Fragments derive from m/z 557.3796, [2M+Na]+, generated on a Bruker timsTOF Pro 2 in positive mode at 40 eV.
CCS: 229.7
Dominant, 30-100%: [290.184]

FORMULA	C14H25N3O2
FRAGMENTS	290.184 C14H25N3NaO2+
